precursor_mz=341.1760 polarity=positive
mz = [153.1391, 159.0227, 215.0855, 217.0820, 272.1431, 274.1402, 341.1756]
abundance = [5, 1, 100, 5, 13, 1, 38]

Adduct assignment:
[M+H]+
Formula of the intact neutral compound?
C14H24N6O2S
Compound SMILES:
Cc1nn(CC(C)C)c(C)c1S(=O)(=O)NC(C)Cn1cncn1
Identified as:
3,5-dimethyl-1-(2-methylpropyl)-N-[1-(1H-1,2,4-triazol-1-yl)propan-2-yl]-1H-pyrazole-4-sulfonamide
MS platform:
Bruker timsTOF Pro 2
CE:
20 eV
CCS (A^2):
182.2
